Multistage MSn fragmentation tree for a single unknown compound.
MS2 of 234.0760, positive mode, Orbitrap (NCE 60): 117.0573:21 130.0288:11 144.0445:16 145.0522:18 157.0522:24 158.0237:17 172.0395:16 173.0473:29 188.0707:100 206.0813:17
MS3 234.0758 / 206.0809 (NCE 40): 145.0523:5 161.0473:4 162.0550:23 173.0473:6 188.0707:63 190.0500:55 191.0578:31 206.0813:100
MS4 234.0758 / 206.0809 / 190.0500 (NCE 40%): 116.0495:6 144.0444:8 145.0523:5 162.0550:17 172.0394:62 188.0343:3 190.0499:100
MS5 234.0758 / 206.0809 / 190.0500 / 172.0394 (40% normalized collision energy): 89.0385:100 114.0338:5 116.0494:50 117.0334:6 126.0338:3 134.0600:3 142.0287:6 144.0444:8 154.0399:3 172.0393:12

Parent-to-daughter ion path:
C12H12NO4+, minus CO gives C11H12NO3+, minus CH4 gives C10H8NO3+, minus H2O gives C10H6NO2+
1. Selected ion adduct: [M+H]+
2. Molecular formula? C12H11NO4
3. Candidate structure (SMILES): c12cc(OC)c(OC)cc1ccc(C(=O)O)n2
4. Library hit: 6,7-Dimethoxyquinoline-2-carboxylic acid
